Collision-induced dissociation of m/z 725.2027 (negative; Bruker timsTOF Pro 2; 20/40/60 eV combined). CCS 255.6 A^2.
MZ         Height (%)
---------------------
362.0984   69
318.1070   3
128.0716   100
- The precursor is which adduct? [2M-H]-
- What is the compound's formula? C17H18FN3O3S
- Product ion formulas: 128.0716 C6H10NO2-
- What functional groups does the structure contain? carboxylic acid; urea; benzene ring; piperidine; thiazole; aryl fluoride
- 2D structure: O=C(O)C1CCCN(C(=O)Nc2ncc(Cc3ccc(F)cc3)s2)C1
